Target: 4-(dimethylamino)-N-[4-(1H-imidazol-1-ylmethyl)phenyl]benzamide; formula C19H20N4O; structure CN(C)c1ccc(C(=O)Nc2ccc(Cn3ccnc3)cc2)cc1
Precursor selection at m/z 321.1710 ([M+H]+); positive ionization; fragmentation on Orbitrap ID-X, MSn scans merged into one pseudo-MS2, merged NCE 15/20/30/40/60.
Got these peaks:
Mass	int	label
42.0338	10	C2H4N+
51.0229	2
53.0385	3
65.0385	3
77.0385	9	C6H5+
78.0463	3	C6H6+
79.0541	10	C6H7+
91.0541	9	C7H7+
92.0620	2	C7H8+
93.0698	2	C7H9+
95.0491	14
103.0541	2	C8H7+
104.0494	10	C7H6N+
105.0447	4
105.0572	10	C7H7N+
120.0807	7	C8H10N+
146.0961	4
148.0755	100	C9H10NO+
253.1336	25	C16H17N2O+
